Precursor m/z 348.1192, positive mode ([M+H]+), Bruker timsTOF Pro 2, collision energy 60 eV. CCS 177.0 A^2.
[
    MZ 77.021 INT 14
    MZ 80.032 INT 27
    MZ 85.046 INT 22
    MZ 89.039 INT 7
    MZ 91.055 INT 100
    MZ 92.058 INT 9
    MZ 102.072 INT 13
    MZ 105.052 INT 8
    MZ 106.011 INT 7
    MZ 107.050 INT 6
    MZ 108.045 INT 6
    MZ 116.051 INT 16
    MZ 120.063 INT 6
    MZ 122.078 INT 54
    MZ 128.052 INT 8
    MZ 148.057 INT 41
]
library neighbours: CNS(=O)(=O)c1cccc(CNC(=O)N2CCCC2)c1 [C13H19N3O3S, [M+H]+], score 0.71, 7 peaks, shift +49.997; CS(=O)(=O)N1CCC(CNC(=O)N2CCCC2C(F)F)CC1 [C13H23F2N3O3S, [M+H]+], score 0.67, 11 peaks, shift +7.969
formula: C14H19F2N3O3S
fragments: 148.057 C6H8F2NO+; 122.078 C5H10F2N+; 116.051 C5H7FNO+; 105.052 C5H7F2+; 102.072 C5H9FN+; 85.046 C5H6F+; 80.032 C2H4F2N+; 77.021 C3H3F2+
rdbe: 6
groups: sulfonamide; urea; benzene ring; pyrrolidine
smiles: CNS(=O)(=O)c1cccc(CNC(=O)N2CCCC2C(F)F)c1
